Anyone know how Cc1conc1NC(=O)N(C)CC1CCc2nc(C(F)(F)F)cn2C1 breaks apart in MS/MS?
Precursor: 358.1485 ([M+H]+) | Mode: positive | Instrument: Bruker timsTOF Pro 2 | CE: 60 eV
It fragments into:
(125.0349,665)
(132.0682,218)
(143.0419,322)
(149.0327,524)
(155.0414,211)
(163.0488,227)
(163.0663,374)
(168.0496,549)
(169.0569,295)
(171.0730,270)
(181.0575,398)
(183.0734,1000)
(187.0487,260)
(189.0638,308)
(201.0639,281)
(203.0798,396)
Collision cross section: 169.8
